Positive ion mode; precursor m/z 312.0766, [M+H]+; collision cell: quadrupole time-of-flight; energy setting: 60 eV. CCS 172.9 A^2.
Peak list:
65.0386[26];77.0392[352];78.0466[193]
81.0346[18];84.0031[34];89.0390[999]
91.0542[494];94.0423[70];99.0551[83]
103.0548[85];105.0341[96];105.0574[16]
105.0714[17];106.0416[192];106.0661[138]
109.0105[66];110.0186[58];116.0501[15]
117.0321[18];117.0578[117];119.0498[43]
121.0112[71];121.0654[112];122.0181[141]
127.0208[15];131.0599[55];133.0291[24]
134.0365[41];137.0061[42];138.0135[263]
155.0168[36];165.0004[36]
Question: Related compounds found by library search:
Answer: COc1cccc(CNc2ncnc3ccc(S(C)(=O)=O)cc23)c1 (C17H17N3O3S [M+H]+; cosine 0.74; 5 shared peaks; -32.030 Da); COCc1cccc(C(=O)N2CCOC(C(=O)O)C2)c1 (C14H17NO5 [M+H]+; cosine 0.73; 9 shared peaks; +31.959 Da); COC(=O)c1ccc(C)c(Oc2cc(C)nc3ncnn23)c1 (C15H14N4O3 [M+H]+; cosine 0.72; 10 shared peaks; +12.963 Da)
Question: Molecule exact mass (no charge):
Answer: 311.0688
Question: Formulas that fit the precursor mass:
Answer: C11H13N5O4S (+1.6 ppm), C10H15ClFN3O5 (+2.9 ppm), C10H16F2N3O2PS (+7.8 ppm), C10H18Cl2F3NO2 (+8.5 ppm), C9H12F3N5O2S (+9.5 ppm); 60 CHNOPSFCl formulas within 10 ppm
Question: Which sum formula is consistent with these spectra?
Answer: C11H13N5O4S
Question: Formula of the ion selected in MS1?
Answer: C11H14N5O4S+
Question: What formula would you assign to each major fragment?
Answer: 91.0542 C7H7+; 89.0390 C7H5+; 77.0392 C6H5+
Question: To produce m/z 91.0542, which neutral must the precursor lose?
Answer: C4H7N5O4S
Question: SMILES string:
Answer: COC(=O)Cc1ccc(S(=O)(=O)Nc2nnn(C)n2)cc1
